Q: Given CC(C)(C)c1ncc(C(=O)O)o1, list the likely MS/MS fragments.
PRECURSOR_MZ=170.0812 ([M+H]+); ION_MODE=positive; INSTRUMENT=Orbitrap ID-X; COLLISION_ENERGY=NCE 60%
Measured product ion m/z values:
dominant (over 30%): m/z 42.0336 [C2H4N+], 57.0696 [C4H9+], 70.0283 [C3H4NO+], 114.0182 [C4H4NO3+]
intermediate (5 to 30%): m/z 41.0384 [C3H5+], 68.0127 [C3H2NO+], 140.0337 [C6H6NO3+], 154.0494 [C7H8NO3+]
minor (up to 5%): m/z 81.0569 [C5H7N+], 96.0076 [C4H2NO2+], 96.0440 [C5H6NO+]
